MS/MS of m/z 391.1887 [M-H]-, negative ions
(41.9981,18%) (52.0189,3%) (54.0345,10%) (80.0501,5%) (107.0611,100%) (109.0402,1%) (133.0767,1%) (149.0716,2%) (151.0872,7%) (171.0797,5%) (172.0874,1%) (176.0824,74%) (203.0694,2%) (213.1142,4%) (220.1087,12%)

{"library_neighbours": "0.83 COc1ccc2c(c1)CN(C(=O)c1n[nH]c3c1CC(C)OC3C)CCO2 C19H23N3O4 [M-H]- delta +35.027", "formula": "C21H24N6O2", "fragments": "220.1087 C11H14N3O2-; 213.1142 C12H13N4-; 176.0824 C9H10N3O-; 171.0797 C10H9N3-; 151.0872 C8H11N2O-; 107.0611 C6H7N2-; 54.0345 C3H4N-; 41.9981 CNO-", "smiles": "CC1Cc2c(C(=O)N3CCn4c(Cc5ccccc5)nnc4C3)n[nH]c2C(C)O1", "instrument": "Orbitrap ID-X", "collision_energy": "60% (normalized)"}
